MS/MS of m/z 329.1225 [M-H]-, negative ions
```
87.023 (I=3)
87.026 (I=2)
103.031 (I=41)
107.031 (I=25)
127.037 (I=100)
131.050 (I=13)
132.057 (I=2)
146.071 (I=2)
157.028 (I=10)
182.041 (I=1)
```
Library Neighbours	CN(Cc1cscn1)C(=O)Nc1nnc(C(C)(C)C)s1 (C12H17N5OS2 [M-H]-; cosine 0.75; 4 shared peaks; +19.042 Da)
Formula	C17H16F2N4O
Smiles	CN(CC(=O)NCCc1cc(F)cc(F)c1)c1ccc(C#N)cn1
Instrument	Bruker timsTOF Pro 2
Collision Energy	40 eV
Ccs	177.7
